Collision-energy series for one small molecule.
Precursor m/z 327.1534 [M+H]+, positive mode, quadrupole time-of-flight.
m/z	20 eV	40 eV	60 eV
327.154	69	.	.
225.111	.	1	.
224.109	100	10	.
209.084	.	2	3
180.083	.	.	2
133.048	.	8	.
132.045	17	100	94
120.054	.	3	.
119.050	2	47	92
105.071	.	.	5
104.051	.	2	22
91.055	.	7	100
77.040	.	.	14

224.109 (C15H14NO+) rules the low-energy spectrum, and 91.055 (C7H7+) rules the high-energy one.
Q: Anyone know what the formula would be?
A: C19H22N2OS
Q: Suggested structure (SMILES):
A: Cc1ccc(C(=O)Nc2ccccc2CN2CCSCC2)cc1
